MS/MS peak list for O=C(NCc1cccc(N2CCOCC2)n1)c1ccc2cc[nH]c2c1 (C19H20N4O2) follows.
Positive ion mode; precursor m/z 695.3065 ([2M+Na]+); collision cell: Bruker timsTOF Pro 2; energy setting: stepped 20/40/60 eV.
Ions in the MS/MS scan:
#1 98.097 <4>
#2 206.121 <3>
#3 206.130 <12> [C11H16N3O+]
#4 359.148 <100> [C19H20N4NaO2+]
Ion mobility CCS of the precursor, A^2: 254.5
